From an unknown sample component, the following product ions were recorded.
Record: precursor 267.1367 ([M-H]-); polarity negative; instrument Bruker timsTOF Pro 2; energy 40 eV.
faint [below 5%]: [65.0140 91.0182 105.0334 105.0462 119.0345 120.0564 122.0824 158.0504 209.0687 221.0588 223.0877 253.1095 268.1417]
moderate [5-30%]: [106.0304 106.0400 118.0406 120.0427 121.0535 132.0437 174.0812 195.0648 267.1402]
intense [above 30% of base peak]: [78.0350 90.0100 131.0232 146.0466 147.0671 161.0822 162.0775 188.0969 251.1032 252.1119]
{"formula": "C14H16N6", "groups": "aniline nitrogen, pyridine, pyrazole, pyrimidine", "smiles": "Cc1nc(NC(C)c2ccncc2)c2cnn(C)c2n1", "name": "1,6-dimethyl-N-[(1R)-1-(pyridin-4-yl)ethyl]-1H-pyrazolo[3,4-d]pyrimidin-4-amine"}
